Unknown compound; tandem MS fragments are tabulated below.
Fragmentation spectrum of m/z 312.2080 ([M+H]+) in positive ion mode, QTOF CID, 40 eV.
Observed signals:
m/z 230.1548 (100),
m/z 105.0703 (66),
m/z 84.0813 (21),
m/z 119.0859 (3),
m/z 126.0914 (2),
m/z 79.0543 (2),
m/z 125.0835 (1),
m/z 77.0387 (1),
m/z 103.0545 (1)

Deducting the [M+H]+ adduct from the precursor gives 312.2080 - 1.0073 = 311.2007 Da.
Of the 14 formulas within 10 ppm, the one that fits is C19H25N3O (+3.1 ppm, RDBE 9).
Here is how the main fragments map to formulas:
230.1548 C15H20NO+, loss of C4H6N2
105.0703 C8H9+, loss of C11H17N3O
84.0813 C5H10N+, loss of C14H16N2O
Structure: C(CC(=O)N1CCCC1Cn1ccnc1C)c1ccc(C)cc1 (C19H25N3O).
